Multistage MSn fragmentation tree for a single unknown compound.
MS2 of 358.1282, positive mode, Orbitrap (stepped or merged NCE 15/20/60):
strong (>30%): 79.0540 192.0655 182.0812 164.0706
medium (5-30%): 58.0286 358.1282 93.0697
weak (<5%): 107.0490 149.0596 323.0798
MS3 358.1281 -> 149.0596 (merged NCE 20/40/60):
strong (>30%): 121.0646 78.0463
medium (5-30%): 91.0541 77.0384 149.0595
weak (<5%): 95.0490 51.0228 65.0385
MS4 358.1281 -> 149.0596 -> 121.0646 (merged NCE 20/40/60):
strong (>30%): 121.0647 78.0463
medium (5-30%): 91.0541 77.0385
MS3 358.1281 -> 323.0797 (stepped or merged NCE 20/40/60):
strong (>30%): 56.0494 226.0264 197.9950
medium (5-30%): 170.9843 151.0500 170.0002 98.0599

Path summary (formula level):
C19H20NO6+ -(C10H11NO4)-> C9H9O2+ -(CO)-> C8H9O+
C19H20NO6+ -(CH7O)-> C18H13NO5+
Which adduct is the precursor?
[M+H]+
Which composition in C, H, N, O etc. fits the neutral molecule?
C19H19NO6
What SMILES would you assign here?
COc1ccc(C(=O)COC(=O)CN2C(=O)C3CC=CCC3C2=O)cc1
